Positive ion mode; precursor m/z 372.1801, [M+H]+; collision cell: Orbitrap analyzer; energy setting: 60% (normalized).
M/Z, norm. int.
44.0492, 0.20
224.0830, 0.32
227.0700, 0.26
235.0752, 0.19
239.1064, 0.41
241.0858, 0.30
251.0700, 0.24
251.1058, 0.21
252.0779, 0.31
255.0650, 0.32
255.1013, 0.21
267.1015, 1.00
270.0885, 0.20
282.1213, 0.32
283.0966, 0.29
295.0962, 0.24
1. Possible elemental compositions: C21H25NO5 (-1.2 ppm), C12H27F2N7S2 (-2.5 ppm), C22H21N5O (-4.8 ppm); 29 CHNOPSFCl formulas within 5 ppm
2. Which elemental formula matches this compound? C21H25NO5
3. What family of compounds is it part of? Hydrocarbon derivatives / Tropones
4. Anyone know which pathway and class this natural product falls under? Alkaloids / Tyrosine alkaloids
5. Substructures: methoxy; secondary amine; benzene ring
6. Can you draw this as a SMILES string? CNC1CCc2cc(OC)c(OC)c(OC)c2-c2ccc(OC)c(=O)cc21
7. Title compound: Demecolcine
